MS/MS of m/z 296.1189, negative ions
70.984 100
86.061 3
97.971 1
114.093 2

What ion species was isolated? [M-H]-
Neutral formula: C12H19N5O2S
Label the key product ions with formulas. 86.061 C4H8NO-
Does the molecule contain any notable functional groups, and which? amide, urea
Can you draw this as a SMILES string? CC(C)C(=O)N1CCCN(C(=O)Nc2cnns2)CC1
Compound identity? 4-(2-methylpropanoyl)-N-(1,2,3-thiadiazol-5-yl)-1,4-diazepane-1-carboxamide
Instrument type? Bruker timsTOF Pro 2
CE: 60 eV
CCS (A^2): 170.4
